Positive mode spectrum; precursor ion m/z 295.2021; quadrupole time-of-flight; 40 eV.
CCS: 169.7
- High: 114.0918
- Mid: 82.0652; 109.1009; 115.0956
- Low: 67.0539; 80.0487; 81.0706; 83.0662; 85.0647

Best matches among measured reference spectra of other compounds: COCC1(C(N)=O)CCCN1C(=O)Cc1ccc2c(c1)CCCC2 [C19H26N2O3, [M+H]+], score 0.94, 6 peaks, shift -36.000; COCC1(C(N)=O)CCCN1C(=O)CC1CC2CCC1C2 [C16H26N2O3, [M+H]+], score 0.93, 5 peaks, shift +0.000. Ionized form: [M+H]+. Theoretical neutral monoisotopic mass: 294.1943. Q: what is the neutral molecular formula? C16H26N2O3. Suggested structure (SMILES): C(N)(=O)C1(COC)CCCN1C(=O)C=C1CCC(C)CC1. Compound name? 2-(methoxymethyl)-1-[2-(4-methylcyclohexylidene)acetyl]pyrrolidine-2-carboxamide.
